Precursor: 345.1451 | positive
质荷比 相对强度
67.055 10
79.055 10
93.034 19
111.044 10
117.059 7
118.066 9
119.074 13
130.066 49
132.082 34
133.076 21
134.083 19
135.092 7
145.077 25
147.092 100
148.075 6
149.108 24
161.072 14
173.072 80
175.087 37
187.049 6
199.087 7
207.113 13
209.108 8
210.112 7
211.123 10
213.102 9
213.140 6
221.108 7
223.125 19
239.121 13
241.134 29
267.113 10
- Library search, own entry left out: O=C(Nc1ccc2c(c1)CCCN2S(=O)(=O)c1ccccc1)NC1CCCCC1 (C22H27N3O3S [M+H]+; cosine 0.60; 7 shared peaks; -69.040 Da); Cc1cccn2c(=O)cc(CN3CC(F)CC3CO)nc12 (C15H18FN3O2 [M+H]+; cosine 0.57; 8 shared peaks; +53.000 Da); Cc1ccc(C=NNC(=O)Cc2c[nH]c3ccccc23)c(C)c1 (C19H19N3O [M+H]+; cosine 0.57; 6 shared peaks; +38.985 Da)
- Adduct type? [M+H]+
- Formula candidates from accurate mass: C18H26ClFOS (+0.4 ppm), C18H20N2O5 (+1.7 ppm), C11H18ClFN10 (-3.0 ppm), C21H22F2S (-9.3 ppm); 70 CHNOPSFCl formulas within 10 ppm
- What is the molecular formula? C18H20N2O5
- RDBE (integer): 10
- What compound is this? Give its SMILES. C1=CCC(C(=O)O)(C(=O)Nc2cccc3c2CCN3C(=O)COC)C1
- MS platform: Bruker timsTOF Pro 2
- CE: 40 eV
- Collision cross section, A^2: 184.3
